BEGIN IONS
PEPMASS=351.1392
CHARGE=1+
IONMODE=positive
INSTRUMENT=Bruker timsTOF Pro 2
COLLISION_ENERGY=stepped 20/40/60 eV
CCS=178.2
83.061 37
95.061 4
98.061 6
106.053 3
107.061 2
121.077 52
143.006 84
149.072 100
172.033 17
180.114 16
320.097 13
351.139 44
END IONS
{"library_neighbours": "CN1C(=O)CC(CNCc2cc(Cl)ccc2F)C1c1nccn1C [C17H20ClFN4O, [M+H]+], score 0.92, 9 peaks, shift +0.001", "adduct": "[M+H]+", "formula": "C17H20ClFN4O", "smiles": "CN1C(=O)CC(CNCc2cc(F)cc(Cl)c2)C1c1nccn1C"}
